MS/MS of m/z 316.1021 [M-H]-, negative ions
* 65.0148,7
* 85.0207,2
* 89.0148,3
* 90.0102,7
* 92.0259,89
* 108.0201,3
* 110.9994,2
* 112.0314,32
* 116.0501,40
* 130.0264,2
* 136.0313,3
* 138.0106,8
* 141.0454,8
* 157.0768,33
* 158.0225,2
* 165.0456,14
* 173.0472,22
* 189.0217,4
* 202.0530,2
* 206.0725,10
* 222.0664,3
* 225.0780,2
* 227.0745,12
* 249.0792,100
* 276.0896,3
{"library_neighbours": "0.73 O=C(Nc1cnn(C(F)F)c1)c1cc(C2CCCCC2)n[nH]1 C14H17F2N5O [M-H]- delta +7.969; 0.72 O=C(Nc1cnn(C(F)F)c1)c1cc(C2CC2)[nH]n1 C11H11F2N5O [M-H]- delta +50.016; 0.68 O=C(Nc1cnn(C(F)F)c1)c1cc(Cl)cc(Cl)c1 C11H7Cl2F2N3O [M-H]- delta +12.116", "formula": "C15H13F2N5O", "precursor_ion": "C15H12F2N5O-", "smiles": "Cc1nn(-c2ccccc2)cc1C(=O)Nc1cnn(C(F)F)c1", "instrument": "Bruker timsTOF Pro 2", "collision_energy": "40 eV", "ccs": "176.3"}
